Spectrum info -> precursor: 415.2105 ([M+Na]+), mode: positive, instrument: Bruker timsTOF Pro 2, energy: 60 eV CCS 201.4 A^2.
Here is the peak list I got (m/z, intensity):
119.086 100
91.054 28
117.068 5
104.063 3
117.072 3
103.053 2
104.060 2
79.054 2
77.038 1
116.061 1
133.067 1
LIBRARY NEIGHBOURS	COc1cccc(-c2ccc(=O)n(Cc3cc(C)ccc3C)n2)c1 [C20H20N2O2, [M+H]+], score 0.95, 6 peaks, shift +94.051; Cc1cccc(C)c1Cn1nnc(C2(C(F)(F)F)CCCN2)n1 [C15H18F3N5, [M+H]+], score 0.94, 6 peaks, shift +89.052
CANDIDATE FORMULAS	C23H28N4O2 (+0.1 ppm), C16H25FN10O (+4.1 ppm), C18H34FN2O4P (-7.0 ppm); 56 CHNOPSFCl formulas within 10 ppm
FORMULA	C23H28N4O2
FRAGMENTS	119.086 C9H11+, 104.063 C8H8+, 91.054 C7H7+
SMILES	COc1ccc2c(c1)C1(CC1)CN(C(=O)NC1CCN(c3ccccn3)CC1)C2
